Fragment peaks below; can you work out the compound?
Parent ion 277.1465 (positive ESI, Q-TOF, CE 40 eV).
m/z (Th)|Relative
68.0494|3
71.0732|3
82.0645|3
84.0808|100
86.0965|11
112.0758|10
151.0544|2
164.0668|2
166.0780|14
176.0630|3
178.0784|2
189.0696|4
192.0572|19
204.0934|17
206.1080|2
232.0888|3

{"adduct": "[M+H]+", "formula": "C14H17FN4O", "smiles": "CN(C)C1(C(=O)Nc2nc3cc(F)ccc3n2C)CC1"}
